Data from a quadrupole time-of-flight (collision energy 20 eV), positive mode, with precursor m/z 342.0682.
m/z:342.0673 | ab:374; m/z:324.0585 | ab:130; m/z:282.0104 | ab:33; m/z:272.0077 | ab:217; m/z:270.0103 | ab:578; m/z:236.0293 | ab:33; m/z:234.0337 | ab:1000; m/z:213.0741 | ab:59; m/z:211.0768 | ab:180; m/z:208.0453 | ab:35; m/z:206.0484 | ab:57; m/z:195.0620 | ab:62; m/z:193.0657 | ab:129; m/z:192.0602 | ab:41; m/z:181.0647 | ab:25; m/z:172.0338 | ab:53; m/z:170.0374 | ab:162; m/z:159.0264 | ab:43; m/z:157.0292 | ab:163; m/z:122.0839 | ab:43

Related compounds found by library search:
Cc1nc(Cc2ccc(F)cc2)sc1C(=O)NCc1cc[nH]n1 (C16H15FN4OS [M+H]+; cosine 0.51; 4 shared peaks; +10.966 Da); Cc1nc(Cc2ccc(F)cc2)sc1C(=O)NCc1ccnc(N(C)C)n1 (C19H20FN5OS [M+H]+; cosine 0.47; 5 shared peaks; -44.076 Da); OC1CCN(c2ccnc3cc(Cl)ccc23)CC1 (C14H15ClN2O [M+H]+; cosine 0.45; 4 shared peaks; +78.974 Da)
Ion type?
[M+H]+
Which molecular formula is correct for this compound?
C14H16ClN3O3S
Annotated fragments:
324.0585 C14H15ClN3O2S+, 282.0104 C11H9ClN3O2S+, 270.0103 C10H9ClN3O2S+, 234.0337 C10H8N3O2S+, 122.0839 C7H10N2+
Tentative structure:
O=S(=O)(Nc1cccc(CO)c1Cl)c1ccnn1C1CCC1
